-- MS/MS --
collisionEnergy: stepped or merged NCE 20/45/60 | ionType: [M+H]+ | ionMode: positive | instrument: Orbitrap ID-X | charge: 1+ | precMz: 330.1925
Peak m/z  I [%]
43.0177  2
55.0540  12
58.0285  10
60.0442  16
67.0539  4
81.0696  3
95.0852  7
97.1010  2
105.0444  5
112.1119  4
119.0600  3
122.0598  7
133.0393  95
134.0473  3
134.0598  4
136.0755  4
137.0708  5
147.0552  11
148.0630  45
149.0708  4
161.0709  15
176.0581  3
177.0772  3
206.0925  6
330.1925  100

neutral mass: 329.1852
formula: C17H23N5O2
rdbe: 9
groups: amide; methoxy; pyridine
smiles: COc1ccc(-c2cn(CC(=O)NC3CCCCCC3)nn2)cn1
